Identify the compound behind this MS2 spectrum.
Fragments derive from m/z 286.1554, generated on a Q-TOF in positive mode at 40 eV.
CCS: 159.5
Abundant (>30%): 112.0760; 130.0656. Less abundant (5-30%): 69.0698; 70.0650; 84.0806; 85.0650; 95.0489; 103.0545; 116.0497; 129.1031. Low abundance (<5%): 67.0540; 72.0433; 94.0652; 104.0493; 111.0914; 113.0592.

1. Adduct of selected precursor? [M+H]+
2. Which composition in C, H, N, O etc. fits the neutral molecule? C16H19N3O2
3. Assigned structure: CC1NC(=O)CCC1NC(=O)CCc1ccc(C#N)cc1
